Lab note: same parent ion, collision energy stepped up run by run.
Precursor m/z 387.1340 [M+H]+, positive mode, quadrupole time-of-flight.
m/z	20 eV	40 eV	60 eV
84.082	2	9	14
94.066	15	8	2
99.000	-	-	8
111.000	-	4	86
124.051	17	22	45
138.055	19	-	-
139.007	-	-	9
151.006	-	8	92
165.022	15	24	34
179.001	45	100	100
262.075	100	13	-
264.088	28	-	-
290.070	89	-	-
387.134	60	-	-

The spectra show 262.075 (C13H13ClN3O+) as the strongest signal at low energy, with 179.001 (C8H4ClN2O+) taking its place at high energy.
Q: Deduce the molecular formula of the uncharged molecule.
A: C18H19ClN6O2
Q: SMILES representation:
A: Cn1cc(NC(=O)N2CCCC(c3nc(-c4ccc(Cl)cc4)no3)C2)cn1
